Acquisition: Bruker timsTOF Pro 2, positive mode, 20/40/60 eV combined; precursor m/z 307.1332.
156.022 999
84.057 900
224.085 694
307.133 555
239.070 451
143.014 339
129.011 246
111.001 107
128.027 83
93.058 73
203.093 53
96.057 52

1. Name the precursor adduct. [M+H]+
2. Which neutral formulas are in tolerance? C8H18F4N6S (+3.1 ppm), C15H19ClN4O (+3.9 ppm), C15H27ClS2 (+5.4 ppm), C15H24F2S2 (-9.2 ppm); 42 CHNOPSFCl formulas within 10 ppm
3. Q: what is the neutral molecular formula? C15H19ClN4O
4. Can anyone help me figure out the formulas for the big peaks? 239.070 C10H12ClN4O+; 224.085 C12H15ClNO+; 203.093 C10H11N4O+; 156.022 C7H7ClNO+; 129.011 C6H6ClO+; 128.027 C6H7ClN+; 111.001 C6H4Cl+; 84.057 C3H6N3+
5. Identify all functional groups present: aniline nitrogen; benzene ring; aryl chloride
6. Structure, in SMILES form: c1(NCc2ncnn2C)cc(Cl)ccc1OCC1CCC1
